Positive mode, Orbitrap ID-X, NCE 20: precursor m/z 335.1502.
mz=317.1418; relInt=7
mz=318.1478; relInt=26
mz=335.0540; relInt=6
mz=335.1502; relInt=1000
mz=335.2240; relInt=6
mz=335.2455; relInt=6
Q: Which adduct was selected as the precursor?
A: [M+H]+
Q: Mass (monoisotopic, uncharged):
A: 334.1430
Q: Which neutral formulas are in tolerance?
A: C19H18N4O2 (-0.2 ppm), C10H20FN8O2P (-0.5 ppm), C12H23F4N2O2P (-1.2 ppm), C14H18F4N4O (+3.7 ppm); 28 CHNOPSFCl formulas within 5 ppm
Q: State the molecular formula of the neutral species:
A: C19H18N4O2
Q: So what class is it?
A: Benzenoids / Indanes
Q: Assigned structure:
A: C1CC(=NO)c2ccc(-c3cn(CCO)nc3-c3ccncc3)cc21
